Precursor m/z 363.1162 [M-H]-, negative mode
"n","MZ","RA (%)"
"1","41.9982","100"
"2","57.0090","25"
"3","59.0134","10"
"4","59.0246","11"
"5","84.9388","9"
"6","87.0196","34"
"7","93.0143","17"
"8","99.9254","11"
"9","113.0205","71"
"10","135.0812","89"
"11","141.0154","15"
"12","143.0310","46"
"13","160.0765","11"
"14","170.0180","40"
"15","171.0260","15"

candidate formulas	C18H18F2N2O4 (0.0 ppm), C14H23ClFN4O2P (+1.0 ppm), C11H15F3N8O3 (+4.3 ppm); 60 CHNOPSFCl formulas within 5 ppm
formula	C18H18F2N2O4
fragments	170.0180 C8H4F2O2-, 143.0310 C7H5F2O-, 135.0812 C9H11O-, 113.0205 C6H3F2-, 93.0143 C6H2F-, 87.0196 C2H3N2O2-, 57.0090 CHN2O-, 41.9982 CNO-
diagnostic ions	41.9982 = cyanate
class	Phenylacetamides
smiles	CCc1c(C(=O)NNC(=O)C(O)c2cc(F)cc(F)c2)ccc(O)c1C
instrument	Orbitrap ID-X
collision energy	NCE 60
